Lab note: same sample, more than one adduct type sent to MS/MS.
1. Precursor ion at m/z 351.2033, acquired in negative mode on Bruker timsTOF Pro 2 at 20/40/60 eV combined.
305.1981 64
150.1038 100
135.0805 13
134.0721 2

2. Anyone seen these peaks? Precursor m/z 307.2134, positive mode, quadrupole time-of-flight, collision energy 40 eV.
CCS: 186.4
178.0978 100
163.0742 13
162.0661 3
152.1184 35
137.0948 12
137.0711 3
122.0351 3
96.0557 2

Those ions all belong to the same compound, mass 306.2051 from 351.2033 as [M+HCOO]-, 306.2061 from 307.2134 as [M+H]+.
Q: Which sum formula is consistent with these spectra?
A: C16H26N4O2
Q: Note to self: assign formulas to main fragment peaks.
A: from the [M+HCOO]- precursor, 305.1981 C16H25N4O2-, 150.1038 C8H12N3-
Q: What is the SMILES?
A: CC(NC(=O)Nc1cnc(C(C)(C)C)nc1)C1CCOCC1
Q: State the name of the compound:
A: 3-(2-tert-butylpyrimidin-5-yl)-1-[1-(oxan-4-yl)ethyl]urea
